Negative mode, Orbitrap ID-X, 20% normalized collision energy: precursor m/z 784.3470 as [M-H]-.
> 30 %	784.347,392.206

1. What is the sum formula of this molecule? C43H51N3O11
2. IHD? 20
3. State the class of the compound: Phenylpropanoids and polyketides > Macrolactams
4. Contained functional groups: ester, lactam, ketone, phenol, alcohol, methoxy, benzene ring
5. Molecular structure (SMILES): COC1C=COC2(C)Oc3c(C)c(O)c4c(O)c(c5c(nc6cc(C)ccn65)c4c3C2=O)NC(=O)C(C)=CC=CC(C)C(O)C(C)C(O)C(C)C(OC(C)=O)C1C
6. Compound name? Rifaximin
